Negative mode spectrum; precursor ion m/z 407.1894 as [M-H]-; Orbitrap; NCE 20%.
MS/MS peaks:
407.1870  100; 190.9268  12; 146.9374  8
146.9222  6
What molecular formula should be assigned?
C23H25FN4O2
Rings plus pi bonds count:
13
